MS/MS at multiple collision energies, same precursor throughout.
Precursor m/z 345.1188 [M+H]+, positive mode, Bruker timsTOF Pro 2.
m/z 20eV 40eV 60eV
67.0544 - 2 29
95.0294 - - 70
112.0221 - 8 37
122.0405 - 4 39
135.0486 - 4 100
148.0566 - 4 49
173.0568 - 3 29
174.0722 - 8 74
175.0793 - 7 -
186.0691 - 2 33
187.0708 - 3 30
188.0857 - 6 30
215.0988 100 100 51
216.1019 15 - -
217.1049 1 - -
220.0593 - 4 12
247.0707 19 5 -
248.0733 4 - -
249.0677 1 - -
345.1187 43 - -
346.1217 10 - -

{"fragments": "247.0707 C13H12FN2S+, 215.0988 C13H12FN2+, 95.0294 C6H4F+", "formula": "C17H17FN4OS", "smiles": "n1c(CSCc2nnc(C)o2)c2c(n1-c1ccc(F)cc1)CCC2"}
